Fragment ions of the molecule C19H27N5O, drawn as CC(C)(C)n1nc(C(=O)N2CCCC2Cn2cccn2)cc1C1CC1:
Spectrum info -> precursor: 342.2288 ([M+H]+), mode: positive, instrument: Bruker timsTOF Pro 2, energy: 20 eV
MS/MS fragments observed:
peak_mz | 191.118 | 218.130 | 274.192 | 286.167 | 342.230
rel_int | 2 | 71 | 51 | 100 | 89
ann | C11H15N2O+ | C12H16N3O+ | C16H24N3O+ | C15H20N5O+ | C19H28N5O+
CCS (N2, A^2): 188.8
